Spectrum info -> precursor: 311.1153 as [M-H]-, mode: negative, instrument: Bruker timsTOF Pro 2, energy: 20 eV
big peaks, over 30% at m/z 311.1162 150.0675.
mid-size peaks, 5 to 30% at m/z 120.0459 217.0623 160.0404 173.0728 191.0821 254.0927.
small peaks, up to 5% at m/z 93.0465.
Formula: C16H16N4O3
Fragments: 217.0623 C11H9N2O3-, 191.0821 C10H11N2O2-, 173.0728 C10H9N2O-, 160.0404 C9H6NO2-, 150.0675 C7H8N3O-, 120.0459 C7H6NO-, 93.0465 C5H5N2-
Groups: amide; benzene ring; pyridine
Smiles: O=C(CNC(=O)c1ccccc1)NCC(=O)Nc1cccnc1
